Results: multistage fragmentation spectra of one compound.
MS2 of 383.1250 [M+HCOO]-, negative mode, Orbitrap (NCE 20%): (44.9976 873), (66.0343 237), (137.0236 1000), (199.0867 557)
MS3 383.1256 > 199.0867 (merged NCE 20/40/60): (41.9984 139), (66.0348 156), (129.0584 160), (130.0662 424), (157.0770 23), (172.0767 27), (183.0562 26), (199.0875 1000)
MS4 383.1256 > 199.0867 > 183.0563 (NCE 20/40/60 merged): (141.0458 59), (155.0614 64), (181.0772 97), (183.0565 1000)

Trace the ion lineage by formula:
C20H19N2O6- -(C8H8O5)-> C12H11N2O- -(CH4)-> C11H7N2O-
{"formula": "C19H18N2O4", "smiles": "Cc1ccccc1NC(=O)NCC#CCOc1ccc2c(c1)OCO2"}
